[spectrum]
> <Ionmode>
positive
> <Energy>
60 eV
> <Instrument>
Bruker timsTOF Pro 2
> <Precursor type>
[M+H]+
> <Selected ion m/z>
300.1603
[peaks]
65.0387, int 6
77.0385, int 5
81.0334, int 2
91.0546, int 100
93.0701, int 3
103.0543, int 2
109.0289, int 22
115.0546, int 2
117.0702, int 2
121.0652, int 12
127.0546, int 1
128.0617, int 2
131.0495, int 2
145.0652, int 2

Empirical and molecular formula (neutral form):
C18H21NO3
Fragment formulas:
121.0652 C8H9O+; 109.0289 C6H5O2+; 91.0546 C7H7+; 77.0385 C6H5+; 65.0387 C5H5+
Any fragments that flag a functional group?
77.0385 = phenyl
Propose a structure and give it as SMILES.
N(CC1(c2ccccc2OC)CCC1)C(=O)c1occc1C
